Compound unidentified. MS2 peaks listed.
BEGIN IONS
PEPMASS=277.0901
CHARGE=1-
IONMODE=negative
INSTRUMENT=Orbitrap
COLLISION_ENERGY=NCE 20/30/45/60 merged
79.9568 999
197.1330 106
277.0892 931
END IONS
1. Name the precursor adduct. [M-H]-
2. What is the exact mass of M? 278.0977
3. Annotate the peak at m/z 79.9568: O3S-
4. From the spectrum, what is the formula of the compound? C15H18O3S
5. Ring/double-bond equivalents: 7
6. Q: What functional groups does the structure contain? sulfonic acid
7. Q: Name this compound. Gualenic acid
8. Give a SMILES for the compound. Cc1cc(S(=O)(=O)O)c2c(C)ccc(C(C)C)cc1-2
